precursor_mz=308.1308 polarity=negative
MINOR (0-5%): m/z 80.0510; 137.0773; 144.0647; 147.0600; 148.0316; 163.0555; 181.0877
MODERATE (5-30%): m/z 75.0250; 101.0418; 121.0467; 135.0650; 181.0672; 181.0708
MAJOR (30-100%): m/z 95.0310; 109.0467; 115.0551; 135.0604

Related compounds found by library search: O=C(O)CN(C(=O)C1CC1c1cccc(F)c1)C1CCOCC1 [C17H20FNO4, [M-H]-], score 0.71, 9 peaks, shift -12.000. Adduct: [M-H]-. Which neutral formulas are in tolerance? C16H20FNO4 (+1.4 ppm), C14H22F3NOS (+2.1 ppm), C11H21ClFN5O2 (+4.2 ppm), C14H28ClNS2 (+9.4 ppm); 30 CHNOPSFCl formulas within 10 ppm. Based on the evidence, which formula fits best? C16H20FNO4. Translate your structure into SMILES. N1(C(=O)C(C)Cc2cccc(F)c2)CCOC(CC(=O)O)C1. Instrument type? Bruker timsTOF Pro 2. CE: 60 eV. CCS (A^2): 172.8.
